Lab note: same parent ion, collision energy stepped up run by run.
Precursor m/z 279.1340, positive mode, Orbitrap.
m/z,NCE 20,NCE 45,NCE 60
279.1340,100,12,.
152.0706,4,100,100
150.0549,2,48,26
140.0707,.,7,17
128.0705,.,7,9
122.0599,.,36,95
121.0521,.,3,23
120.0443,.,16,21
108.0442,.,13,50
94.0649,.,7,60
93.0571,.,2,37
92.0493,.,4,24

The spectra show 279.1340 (C14H19N2O4+) as the strongest signal at low energy, with 152.0706 (C8H10NO2+) taking its place at high energy.
1. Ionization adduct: [M+H]+
2. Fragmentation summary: 152.0706 C8H10NO2+; 150.0549 C8H8NO2+; 140.0707 C7H10NO2+; 122.0599 C7H8NO+; 121.0521 C7H7NO+; 120.0443 C7H6NO+; 108.0442 C6H6NO+; 94.0649 C6H8N+
3. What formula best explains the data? C14H18N2O4
4. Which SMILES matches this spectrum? COCc1cncc(C(=O)N2CCCC(C(=O)O)C2)c1
